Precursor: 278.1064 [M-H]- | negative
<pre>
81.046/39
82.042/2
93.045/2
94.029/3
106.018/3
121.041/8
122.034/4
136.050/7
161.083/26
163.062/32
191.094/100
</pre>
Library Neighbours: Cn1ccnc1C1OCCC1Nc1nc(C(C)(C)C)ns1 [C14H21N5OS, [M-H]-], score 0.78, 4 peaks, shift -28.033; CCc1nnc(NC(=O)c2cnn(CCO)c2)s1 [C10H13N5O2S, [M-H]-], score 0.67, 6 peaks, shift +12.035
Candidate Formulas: C12H14FN5O2 (+1.9 ppm), C9H15F2N5O3 (-2.2 ppm), C12H17N5OS (-6.1 ppm); 19 CHNOPSFCl formulas within 10 ppm
Formula: C12H17N5OS
Fragments: 136.050 C6H6N3O-; 121.041 C6H5N2O-; 94.029 C5H4NO-; 81.046 C4H5N2-
Rdbe: 7
Smiles: C1(Nc2nc(CC)ns2)CCOC1c1cnn(C)c1
Instrument: Bruker timsTOF Pro 2
Collision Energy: 40 eV
Ccs: 167.0
